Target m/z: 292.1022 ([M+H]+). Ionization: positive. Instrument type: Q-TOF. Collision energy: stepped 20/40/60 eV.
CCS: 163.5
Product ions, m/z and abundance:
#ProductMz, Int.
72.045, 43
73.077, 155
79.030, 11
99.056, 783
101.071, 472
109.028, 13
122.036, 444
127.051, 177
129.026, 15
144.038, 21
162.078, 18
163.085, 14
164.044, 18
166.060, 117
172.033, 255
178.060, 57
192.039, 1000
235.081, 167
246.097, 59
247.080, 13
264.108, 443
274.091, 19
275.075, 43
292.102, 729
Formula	C10H12F3N5O2
Smiles	O=C1CN(C(=O)Nc2ccn(CC(F)(F)F)n2)CCN1
